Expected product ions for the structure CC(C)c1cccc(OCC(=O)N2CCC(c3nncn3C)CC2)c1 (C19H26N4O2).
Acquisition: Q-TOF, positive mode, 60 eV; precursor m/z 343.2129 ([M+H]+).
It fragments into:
82.066:12.6
84.056:6.3
91.055:30.9
96.081:26.7
110.072:100.0
119.086:8.7
150.104:7.7
CCS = 179.9
